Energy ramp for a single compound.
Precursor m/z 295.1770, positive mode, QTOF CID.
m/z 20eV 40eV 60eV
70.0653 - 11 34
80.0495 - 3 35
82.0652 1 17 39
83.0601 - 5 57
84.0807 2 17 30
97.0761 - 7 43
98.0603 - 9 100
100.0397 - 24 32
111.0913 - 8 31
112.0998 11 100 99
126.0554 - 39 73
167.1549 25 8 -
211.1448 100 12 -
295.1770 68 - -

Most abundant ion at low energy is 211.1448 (C11H19N2O2+); at high energy it is 98.0603 (C5H8NO+).
Adduct: [M+H]+. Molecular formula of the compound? C14H22N4O3. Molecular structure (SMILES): Cc1nc(CN2CCCN(C3CC(C)OC3=O)CC2)no1. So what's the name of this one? 5-methyl-3-{4-[(5-methyl-1,2,4-oxadiazol-3-yl)methyl]-1,4-diazepan-1-yl}oxolan-2-one.
